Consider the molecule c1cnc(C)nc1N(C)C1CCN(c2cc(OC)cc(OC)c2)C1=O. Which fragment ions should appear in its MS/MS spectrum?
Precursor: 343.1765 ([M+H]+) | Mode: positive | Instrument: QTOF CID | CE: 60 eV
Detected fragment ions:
83.061: 37 <C4H7N2+>; 94.054: 15 <C5H6N2+>; 109.077: 22; 124.087: 47 <C6H10N3+>; 134.061: 24 <C8H8NO+>; 138.068: 14; 148.088: 100 <C8H10N3+>; 150.056: 23 <C8H8NO2+>; 150.103: 20 <C8H12N3+>; 152.071: 16 <C8H10NO2+>; 162.056: 18 <C9H8NO2+>; 162.103: 27 <C9H12N3+>; 166.087: 26 <C9H12NO2+>; 285.135: 27 <C15H17N4O2+>
